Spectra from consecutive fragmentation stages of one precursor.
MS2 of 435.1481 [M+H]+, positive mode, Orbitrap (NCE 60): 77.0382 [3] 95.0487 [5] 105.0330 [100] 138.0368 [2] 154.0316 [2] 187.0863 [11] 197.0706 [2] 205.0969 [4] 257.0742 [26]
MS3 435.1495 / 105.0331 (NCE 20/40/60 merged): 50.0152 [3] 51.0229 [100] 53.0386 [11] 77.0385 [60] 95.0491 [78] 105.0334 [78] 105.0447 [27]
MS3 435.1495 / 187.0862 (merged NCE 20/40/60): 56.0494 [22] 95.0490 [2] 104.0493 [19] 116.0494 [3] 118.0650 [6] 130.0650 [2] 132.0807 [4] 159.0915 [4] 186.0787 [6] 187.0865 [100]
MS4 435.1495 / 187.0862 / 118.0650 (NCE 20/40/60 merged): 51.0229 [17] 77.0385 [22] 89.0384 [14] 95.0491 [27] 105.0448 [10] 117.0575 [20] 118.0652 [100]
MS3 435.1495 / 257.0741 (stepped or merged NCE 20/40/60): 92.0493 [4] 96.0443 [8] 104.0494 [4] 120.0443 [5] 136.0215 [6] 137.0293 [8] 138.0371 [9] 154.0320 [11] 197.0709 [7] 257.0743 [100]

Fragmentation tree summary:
C23H23N4O3S+, minus C16H18N4O2S gives C7H5O+
C23H23N4O3S+, minus C9H10N2O2 gives C14H13N2OS+
Formula: C23H22N4O3S
Name: N-PHENYL-6-({2-[2-(PHENYLFORMAMIDO)ACETAMIDO]ETHYL}SULFANYL)PYRIDINE-3-CARBOXAMIDE
Smiles: O=C(CNC(=O)c1ccccc1)NCCSc1ccc(C(=O)Nc2ccccc2)cn1
